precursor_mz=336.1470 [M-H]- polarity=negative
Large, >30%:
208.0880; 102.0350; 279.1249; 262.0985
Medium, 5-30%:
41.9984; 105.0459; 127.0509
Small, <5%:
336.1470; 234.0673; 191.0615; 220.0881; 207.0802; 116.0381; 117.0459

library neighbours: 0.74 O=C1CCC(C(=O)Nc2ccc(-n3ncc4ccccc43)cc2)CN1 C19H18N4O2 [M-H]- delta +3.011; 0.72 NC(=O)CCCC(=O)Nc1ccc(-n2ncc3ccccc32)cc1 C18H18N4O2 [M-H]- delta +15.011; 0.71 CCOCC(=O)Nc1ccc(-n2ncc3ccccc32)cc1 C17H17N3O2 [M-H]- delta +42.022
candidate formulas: C9H21FN9O2P (+0.9 ppm), C18H19N5O2 (+1.2 ppm), C13H22F3N5S (-1.6 ppm), C10H20F5N5O2 (+1.7 ppm), C14H24FNO7 (+1.8 ppm); 19 CHNOPSFCl formulas within 5 ppm
formula: C18H19N5O2
precursor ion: C18H18N5O2-
rdbe: 12
smiles: CNC(=O)NCCC(=O)Nc1ccc(-n2ncc3ccccc32)cc1
instrument: Orbitrap ID-X, MSn scans merged into one pseudo-MS2
collision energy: stepped or merged NCE 15/20/40/60
